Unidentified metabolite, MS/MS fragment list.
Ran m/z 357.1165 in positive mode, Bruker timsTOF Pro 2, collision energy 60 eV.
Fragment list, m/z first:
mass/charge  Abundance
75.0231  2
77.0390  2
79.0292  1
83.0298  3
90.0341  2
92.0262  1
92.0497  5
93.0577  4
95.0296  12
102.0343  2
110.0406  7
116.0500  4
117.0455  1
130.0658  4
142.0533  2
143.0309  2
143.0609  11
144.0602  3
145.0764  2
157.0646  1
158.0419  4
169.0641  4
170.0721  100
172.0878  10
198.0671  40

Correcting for [M+H]+, the parent compound comes out at 357.1165 - 1.0073 = 356.1092 Da.
Elemental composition C18H14F2N4O2 (+2.1 ppm, RDBE 13), picked from 108 formulas within 10 ppm.
Fragments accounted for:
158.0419 C7H6F2NO+, loss of C11H9N3O
95.0296 C6H4F+, loss of C12H11FN4O2
92.0497 C6H6N+, loss of C12H9F2N3O2
Candidate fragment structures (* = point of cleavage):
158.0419 *Nc1cccc(OC(F)F)c1
The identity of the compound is O=C(Nc1cccc(OC(F)F)c1)c1ccc(Nc2ncccn2)cc1, formula C18H14F2N4O2.
